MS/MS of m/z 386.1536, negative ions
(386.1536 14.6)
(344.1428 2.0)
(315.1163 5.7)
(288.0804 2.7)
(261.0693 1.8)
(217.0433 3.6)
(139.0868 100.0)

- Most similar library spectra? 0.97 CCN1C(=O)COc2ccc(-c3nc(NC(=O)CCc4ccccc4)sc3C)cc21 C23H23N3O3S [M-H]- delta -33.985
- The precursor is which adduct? [M-H]-
- Candidate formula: C20H25N3O3S
- Structure, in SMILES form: C1Oc2ccc(-c3nc(NC(=O)C(CC)CC)sc3C)cc2N(CC)C1=O
- MS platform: Orbitrap ID-X
- Energy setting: NCE 45%
